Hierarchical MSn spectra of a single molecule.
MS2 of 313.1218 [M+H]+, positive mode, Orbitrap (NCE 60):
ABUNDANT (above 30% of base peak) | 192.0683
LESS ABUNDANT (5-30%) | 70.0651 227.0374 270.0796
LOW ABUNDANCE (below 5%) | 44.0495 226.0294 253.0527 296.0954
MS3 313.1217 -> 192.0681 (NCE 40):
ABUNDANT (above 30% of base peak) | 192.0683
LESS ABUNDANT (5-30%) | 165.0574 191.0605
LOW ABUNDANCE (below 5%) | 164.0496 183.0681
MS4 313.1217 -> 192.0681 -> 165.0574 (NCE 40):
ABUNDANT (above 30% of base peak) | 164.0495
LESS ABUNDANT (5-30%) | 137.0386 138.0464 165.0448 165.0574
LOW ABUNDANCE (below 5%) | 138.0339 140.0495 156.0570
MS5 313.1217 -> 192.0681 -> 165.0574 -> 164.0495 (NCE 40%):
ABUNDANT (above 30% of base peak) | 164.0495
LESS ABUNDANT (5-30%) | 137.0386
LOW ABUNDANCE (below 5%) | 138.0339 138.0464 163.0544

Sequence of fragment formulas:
C17H18ClN4+ -(C4H10ClN2)-> C13H8N2+ -(CHN)-> C12H7N+ -(H)-> C12H6N+
FORMULA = C17H17ClN4
SMILES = Clc1ccc2c(c1)N=C(N1CCNCC1)c1ccccc1N2
NAME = N-Desmethylclozapine
